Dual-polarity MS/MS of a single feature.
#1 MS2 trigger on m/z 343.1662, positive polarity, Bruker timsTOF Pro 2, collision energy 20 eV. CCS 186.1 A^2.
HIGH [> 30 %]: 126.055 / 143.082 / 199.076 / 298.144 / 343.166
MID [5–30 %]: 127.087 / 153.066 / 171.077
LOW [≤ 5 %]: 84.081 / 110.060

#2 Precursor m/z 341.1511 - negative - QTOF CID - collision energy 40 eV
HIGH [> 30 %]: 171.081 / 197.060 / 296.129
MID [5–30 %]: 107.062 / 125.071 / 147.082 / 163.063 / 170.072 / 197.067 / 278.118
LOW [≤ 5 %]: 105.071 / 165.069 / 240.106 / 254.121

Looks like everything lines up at 342.1589 from 343.1662 as [M+H]+; 342.1584 from 341.1511 as [M-H]- neutral.
{"formula": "C19H22N2O4", "fragments": "from the [M-H]- precursor, 296.129 C18H18NO3-, 278.118 C18H16NO2-, 197.060 C13H9O2-, 171.081 C12H11O-, 163.063 C9H9NO2-", "smiles": "CCc1ccc(-c2ccc(C(=O)N3CCCC(O)(C(N)=O)C3)o2)cc1", "name": "1-[5-(4-ethylphenyl)furan-2-carbonyl]-3-hydroxypiperidine-3-carboxamide"}
